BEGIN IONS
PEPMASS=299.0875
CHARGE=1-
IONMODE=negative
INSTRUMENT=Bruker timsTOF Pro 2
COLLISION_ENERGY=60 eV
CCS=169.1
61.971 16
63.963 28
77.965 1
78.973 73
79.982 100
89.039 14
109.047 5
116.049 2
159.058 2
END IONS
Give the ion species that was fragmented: [M-H]-. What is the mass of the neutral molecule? 300.0944. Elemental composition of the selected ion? C13H16FN2O3S-. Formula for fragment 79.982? H2NO2S-. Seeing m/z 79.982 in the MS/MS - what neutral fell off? C13H14FNO. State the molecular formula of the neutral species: C13H17FN2O3S. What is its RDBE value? 6. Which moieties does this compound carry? amide; sulfonamide; benzene ring; piperidine; aryl fluoride. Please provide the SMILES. Fc1c(C)cccc1C(=O)N1CCCC(S(N)(=O)=O)C1.
